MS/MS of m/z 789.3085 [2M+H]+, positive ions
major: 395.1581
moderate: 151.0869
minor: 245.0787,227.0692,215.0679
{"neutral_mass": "394.1504", "formula": "C20H21F3N2O3", "fragments": "395.1581 C20H22F3N2O3+, 245.0787 C12H12F3O2+, 151.0869 C8H11N2O+", "smiles": "FC(F)(F)Oc1cccc(C2(NC(=O)Cc3cnccc3C)CCOCC2)c1", "name": "2-(4-methylpyridin-3-yl)-N-{4-[3-(trifluoromethoxy)phenyl]oxan-4-yl}acetamide", "instrument": "Bruker timsTOF Pro 2", "collision_energy": "stepped 20/40/60 eV", "ccs": "259.1"}
